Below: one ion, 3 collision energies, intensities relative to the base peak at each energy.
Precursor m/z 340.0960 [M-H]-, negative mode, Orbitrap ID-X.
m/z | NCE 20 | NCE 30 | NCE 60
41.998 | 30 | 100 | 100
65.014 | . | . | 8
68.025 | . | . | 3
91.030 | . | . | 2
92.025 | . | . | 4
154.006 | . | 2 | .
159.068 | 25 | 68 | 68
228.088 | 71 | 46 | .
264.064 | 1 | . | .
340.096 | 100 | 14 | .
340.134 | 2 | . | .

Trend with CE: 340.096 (C17H15ClN5O-) dominant early, 41.998 (CNO-) dominant late.
Formula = C17H16ClN5O
Smiles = O=C(NCCNc1cc(-n2cccc2)ncn1)c1ccccc1Cl
